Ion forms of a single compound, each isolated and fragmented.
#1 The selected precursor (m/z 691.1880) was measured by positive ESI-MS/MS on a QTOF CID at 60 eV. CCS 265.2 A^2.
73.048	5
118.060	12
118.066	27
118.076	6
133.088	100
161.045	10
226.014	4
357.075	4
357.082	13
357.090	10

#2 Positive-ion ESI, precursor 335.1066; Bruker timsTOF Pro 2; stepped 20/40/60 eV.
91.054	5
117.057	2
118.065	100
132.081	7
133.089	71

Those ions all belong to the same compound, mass 334.0994 from 691.1880 as [2M+Na]+; 334.0993 from 335.1066 as [M+H]+.
Question: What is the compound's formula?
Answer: C16H18N2O4S
Question: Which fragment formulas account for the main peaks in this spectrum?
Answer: from the [M+H]+ precursor, 133.089 C9H11N+; 132.081 C9H10N+; 118.065 C8H8N+; 91.054 C7H7+
Question: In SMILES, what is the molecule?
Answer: COC(=O)c1cc(S(=O)(=O)N2c3ccccc3CC2C)cn1C
